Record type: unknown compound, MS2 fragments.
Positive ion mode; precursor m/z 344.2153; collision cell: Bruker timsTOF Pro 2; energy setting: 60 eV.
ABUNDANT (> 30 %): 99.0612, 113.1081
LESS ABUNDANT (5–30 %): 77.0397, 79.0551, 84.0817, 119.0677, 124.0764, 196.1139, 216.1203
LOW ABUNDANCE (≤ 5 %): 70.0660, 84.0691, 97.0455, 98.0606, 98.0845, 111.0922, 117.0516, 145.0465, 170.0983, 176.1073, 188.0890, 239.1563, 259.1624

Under [M+H]+, neutral M equals 344.2153 - 1.0073 = 343.2080 Da.
Against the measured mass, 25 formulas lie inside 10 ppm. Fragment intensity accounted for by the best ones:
C10H27F2N9S +0.6 ppm, 85%
C17H27F2N3O2 +2.6 ppm, 100%
C17H30FN3OS -3.9 ppm, 96%
C20H26FN3O +5.9 ppm, 96%
C10H24F3N9O +7.1 ppm, 95%
Peak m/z 119.0677 is consistent with C6H9F2+, a subformula of C17H27F2N3O2 but not of C20H26FN3O.
Note: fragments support C17H27F2N3O2 best. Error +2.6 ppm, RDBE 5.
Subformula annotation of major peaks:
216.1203 C11H16F2NO+, loss of C6H12N2O
119.0677 C6H9F2+, loss of C11H19N3O2
113.1081 C6H13N2+, loss of C11H15F2NO2
99.0612 C6H8F+, loss of C11H20FN3O2
84.0817 C5H10N+, loss of C12H18F2N2O2
Substructure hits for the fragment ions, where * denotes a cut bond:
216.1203 *CCN(CC*)C(=O)C1CCC(F)(F)CC1
119.0677 *C1CCC(F)(F)CC1
113.1081 *C(C)N1CCN(*)CC1
Everything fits CC(C(=O)NC1CC1)N1CCN(C(=O)C2CCC(F)(F)CC2)CC1, a C17H27F2N3O2 molecule.
